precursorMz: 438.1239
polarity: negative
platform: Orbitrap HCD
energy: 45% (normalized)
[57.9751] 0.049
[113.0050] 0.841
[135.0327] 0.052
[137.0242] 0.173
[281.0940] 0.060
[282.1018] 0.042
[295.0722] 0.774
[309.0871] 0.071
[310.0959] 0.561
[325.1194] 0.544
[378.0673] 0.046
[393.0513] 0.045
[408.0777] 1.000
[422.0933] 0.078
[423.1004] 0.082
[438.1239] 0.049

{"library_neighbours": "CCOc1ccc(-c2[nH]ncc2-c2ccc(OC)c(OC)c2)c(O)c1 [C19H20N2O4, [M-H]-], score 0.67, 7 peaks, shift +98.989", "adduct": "[M-H]-", "candidate_formulas": "C21H21N5O4S (-0.6 ppm), C20H29Cl2F2NOS (-0.7 ppm), C12H27ClFN5O7S (+1.8 ppm), C24H20F3N3S (-4.2 ppm); 119 CHNOPSFCl formulas within 5 ppm", "formula": "C21H21N5O4S", "precursor_ion": "C21H20N5O4S-", "fragments": "423.1004 C20H17N5O4S-; 422.0933 C20H16N5O4S-; 408.0777 C19H14N5O4S-; 378.0673 C18H12N5O3S-", "rdbe": "14", "smiles": "COc1cc(C(=O)Nc2ccc(-c3nn4c(C)nnc4s3)cc2C)cc(OC)c1OC"}
